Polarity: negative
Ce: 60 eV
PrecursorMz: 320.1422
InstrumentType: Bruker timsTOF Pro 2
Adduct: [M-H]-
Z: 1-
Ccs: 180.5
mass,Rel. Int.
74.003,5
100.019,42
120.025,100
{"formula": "C16H20FN3O3", "smiles": "CCOCC1CN(C(=O)NCc2ccc(C#N)c(F)c2)CCO1"}
